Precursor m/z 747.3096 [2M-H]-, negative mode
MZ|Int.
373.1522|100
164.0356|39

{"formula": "C18H22N4O5", "smiles": "Cc1cc(O)cc(=O)n1CC(=O)N1CCOC(C)C1c1nc(C2CC2)no1", "instrument": "Bruker timsTOF Pro 2", "collision_energy": "40 eV", "ccs": "267.3"}
